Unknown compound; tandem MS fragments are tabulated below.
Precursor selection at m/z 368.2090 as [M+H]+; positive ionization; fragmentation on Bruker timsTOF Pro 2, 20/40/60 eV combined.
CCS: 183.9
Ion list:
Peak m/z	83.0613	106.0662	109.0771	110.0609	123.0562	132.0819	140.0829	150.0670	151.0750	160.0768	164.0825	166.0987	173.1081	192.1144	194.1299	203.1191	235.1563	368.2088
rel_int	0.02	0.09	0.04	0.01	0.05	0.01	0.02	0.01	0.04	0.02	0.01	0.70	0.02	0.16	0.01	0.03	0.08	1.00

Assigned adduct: [M+H]+. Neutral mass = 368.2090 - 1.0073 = 367.2017 Da.
Taking C20H25N5O2 from the 35 candidates at 10 ppm (+2.4 ppm error, RDBE 11).
Interpretation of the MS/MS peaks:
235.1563 C12H19N4O+, loss of C8H7NO
192.1144 C10H14N3O+, loss of C10H12N2O
166.0987 C8H12N3O+, loss of C12H14N2O
123.0562 C6H7N2O+, loss of C14H19N3O
109.0771 C6H9N2+, loss of C14H17N3O2
106.0662 C7H8N+, loss of C13H18N4O2
Each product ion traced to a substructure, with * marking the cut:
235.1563 *CC(*)N1CCN(c2nc(C)cc(OC)n2)CC1
192.1144 *CCN(CC*)c1nc(C)cc(OC)n1
123.0562 *c1nc(C)cc(OC)n1
106.0662 *CN(*)c1ccccc1
Solution: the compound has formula C20H25N5O2 and SMILES COc1cc(C)nc(N2CCN(C3CCN(c4ccccc4)C3=O)CC2)n1.
Heads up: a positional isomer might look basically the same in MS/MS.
